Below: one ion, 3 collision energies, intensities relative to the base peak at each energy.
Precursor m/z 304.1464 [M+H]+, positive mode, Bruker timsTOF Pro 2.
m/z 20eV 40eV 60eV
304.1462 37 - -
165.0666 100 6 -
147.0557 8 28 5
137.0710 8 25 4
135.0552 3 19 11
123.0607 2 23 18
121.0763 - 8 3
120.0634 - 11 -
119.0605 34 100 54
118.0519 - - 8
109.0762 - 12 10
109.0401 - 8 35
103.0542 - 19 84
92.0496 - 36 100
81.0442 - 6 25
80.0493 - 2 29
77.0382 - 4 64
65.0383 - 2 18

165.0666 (C8H9N2O2+) rules the low-energy spectrum, and 92.0496 (C6H6N+) rules the high-energy one.
fragments: 165.0666 C8H9N2O2+, 147.0557 C8H7N2O+, 137.0710 C7H9N2O+, 135.0552 C7H7N2O+, 123.0607 C8H8F+, 119.0605 C7H7N2+, 109.0762 C6H9N2+, 109.0401 C5H5N2O+
formula: C16H18FN3O2
smiles: O=C(NCCc1cccc(F)c1)c1c[nH]nc1C1CCOC1
